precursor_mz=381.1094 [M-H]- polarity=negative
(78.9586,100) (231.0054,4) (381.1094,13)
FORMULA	C18H23O7P
CLASS	Organic phosphoric acids and derivatives / Phosphate esters
SMILES	COC1(c2cccc(OP(=O)(O)O)c2)OOC12C1CC3CC(C1)CC2C3
NAME	AMPPD
INSTRUMENT	Orbitrap ID-X
COLLISION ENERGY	merged NCE 20/30/60
